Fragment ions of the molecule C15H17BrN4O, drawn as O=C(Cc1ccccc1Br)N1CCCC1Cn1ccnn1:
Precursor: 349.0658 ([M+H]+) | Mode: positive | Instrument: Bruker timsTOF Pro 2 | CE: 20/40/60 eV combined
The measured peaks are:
strong (>30%): 168.9649 [C7H6Br+] 280.0333 [C13H15BrNO+]
medium (5-30%): 84.0812 [C5H10N+]
weak (<5%): 90.0469 [C7H6+]
